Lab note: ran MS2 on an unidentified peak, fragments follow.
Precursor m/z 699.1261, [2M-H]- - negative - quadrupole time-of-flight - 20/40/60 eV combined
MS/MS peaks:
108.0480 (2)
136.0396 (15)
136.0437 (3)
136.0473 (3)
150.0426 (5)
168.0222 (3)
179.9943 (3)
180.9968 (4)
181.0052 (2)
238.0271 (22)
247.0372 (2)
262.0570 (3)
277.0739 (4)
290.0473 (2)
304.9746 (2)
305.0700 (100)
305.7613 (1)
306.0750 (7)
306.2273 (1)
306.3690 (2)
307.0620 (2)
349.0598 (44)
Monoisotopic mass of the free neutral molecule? 350.0669
Assigned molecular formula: C16H15ClN2O5
DBE: 10
Detected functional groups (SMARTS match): carboxylic acid, amide, methoxy, benzene ring, aryl chloride
What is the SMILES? COc1ccc(C(NC(=O)c2cc(C3CC3)no2)C(=O)O)cc1Cl
